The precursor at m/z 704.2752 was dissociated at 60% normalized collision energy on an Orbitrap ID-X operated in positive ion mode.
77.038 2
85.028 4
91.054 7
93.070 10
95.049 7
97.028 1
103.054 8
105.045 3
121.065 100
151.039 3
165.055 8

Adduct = [M+NH4]+
Formula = C31H42O17
Fragments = 165.055 C9H9O3+; 121.065 C8H9O+; 103.054 C8H7+; 95.049 C6H7O+; 93.070 C7H9+
Diagnostic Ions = 91.054 = benzyl/tropylium
Groups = ester; phenol; alcohol; methoxy; glycoside; benzene ring
Smiles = O1C(COC2OC(CO)C(O)C(O)C2O)C(O)C(O)C(O)C1OC1OC=C(C(=O)OC)C(CC(=O)OCCc2ccc(O)cc2)C1=CC
Name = Excelside b
Reported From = Fraxinus excelsior, Fraxinus angustifolia
